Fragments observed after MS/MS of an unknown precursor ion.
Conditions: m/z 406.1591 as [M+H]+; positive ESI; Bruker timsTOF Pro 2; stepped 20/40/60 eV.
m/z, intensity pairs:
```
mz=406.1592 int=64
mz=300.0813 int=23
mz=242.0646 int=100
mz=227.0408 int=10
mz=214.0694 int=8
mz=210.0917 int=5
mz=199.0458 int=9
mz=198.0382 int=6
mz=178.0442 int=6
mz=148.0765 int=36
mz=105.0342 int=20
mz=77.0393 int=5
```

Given [M+H]+, one obtains M = 406.1591 - 1.0073 = 405.1518 Da.
Elemental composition C23H23N3O2S (+1.8 ppm, RDBE 14), picked from 136 formulas within 10 ppm.
Fragment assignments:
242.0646 C14H12NOS+, loss of C9H12N2O
227.0408 C13H9NOS+, loss of C10H15N2O
214.0694 C13H12NS+, loss of C10H12N2O2
199.0458 C12H9NS+, loss of C11H15N2O2
198.0382 C12H8NS+, loss of C11H16N2O2
178.0442 C8H8N3S+, loss of C15H16O2
148.0765 C9H10NO+, loss of C14H14N2OS
105.0342 C7H5O+, loss of C16H19N3OS; benzoyl
77.0393 C6H5+, loss of C17H19N3O2S; phenyl
Fragmentation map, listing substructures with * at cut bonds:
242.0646 *C(=O)c1cccnc1Sc1cc(C)ccc1C
214.0694 *c1cccnc1Sc1cc(C)ccc1C
148.0765 *CCNC(=O)c1ccccc1
105.0342 *C(=O)c1ccccc1
The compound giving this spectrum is N-[2-({2-[(2,5-dimethylphenyl)sulfanyl]pyridin-3-yl}formamido)ethyl]benzamide, C23H23N3O2S, SMILES Cc1ccc(C)c(Sc2ncccc2C(=O)NCCNC(=O)c2ccccc2)c1.
